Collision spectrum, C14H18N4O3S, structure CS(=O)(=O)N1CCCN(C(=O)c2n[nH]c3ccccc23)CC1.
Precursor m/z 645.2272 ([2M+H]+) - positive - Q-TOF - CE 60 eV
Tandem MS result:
S, over 30%	145.040, 179.087
M, 5 to 30%	118.050, 205.063
CCS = 233.6
